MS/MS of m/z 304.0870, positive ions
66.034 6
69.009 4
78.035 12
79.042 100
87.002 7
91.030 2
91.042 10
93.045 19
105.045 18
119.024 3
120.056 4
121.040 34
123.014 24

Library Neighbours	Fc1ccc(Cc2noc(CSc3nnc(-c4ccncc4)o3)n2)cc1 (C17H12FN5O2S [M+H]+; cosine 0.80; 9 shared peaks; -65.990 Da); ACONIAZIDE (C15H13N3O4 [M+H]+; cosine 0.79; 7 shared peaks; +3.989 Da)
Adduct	[M+H]+
Formula	C13H13N5O2S
Precursor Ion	C13H14N5O2S+
Fragments	120.056 C6H6N3+, 105.045 C6H5N2+, 93.045 C5H5N2+, 87.002 C2H3N2S+, 79.042 C5H5N+, 78.035 C5H4N+, 69.009 C2HN2O+
Smiles	CCCc1noc(CSc2nnc(-c3ccncc3)o2)n1
Instrument	Bruker timsTOF Pro 2
Collision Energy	60 eV
Ccs	179.5
